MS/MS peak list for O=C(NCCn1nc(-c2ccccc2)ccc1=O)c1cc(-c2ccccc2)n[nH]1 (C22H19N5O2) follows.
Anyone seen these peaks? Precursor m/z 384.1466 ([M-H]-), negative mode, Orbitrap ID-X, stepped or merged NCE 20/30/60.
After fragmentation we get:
41.003 10 C2HO-
41.998 13 CNO-
143.061 13 C9H7N2-
171.055 100 C10H7N2O-
182.071 3 C11H8N3-
186.066 51 C10H8N3O-
212.082 26 C12H10N3O-
384.146 41 C22H18N5O2-
